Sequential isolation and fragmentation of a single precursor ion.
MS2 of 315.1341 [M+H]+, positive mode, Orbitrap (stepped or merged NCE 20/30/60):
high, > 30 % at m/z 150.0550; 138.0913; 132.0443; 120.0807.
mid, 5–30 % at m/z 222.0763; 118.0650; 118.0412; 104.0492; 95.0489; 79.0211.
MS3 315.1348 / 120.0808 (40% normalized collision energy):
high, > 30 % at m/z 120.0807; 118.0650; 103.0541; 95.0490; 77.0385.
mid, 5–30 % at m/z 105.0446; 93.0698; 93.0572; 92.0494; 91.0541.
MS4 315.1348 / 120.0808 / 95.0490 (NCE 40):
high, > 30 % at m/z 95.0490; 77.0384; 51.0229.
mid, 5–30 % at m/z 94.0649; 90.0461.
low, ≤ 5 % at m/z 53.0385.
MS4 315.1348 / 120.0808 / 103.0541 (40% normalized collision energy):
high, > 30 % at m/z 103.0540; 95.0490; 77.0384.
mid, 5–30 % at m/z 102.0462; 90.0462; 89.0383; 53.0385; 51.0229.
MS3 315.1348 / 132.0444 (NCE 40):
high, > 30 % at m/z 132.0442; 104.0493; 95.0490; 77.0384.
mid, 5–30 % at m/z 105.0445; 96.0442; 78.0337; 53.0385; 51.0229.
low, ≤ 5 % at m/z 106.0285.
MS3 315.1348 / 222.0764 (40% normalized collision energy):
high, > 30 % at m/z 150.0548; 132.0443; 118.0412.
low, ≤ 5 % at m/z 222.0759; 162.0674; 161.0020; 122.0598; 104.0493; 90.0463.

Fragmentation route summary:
C17H19N2O4+, minus C9H9NO4 gives C8H10N+, minus H3N gives C8H7+
C17H19N2O4+, minus C9H13NO3 gives C8H6NO+
C17H19N2O4+, minus C6H7N gives C11H12NO4+
Formula	C17H18N2O4
Class	Benzene and substituted derivatives / Phenylacetamides
Name	HPOB
Smiles	O=C(NO)c1ccc(CC(=O)N(CCO)c2ccccc2)cc1
